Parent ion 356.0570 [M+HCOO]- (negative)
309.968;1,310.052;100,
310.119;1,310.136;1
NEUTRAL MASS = 311.0592
CANDIDATE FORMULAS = C12H11ClFN5O2 (+0.9 ppm), C14H15Cl2N3O (-1.4 ppm), C20H9NO3 (+1.8 ppm); 32 CHNOPSFCl formulas within 5 ppm
FORMULA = C14H15Cl2N3O
FRAGMENTS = 310.052 C14H14Cl2N3O-
SMILES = Cc1cc(C)n(CCC(=O)Nc2cc(Cl)cc(Cl)c2)n1
NAME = N-(3,5-dichlorophenyl)-3-(3,5-dimethyl-1H-pyrazol-1-yl)propanamide
INSTRUMENT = Orbitrap ID-X
COLLISION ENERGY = 15% (normalized)
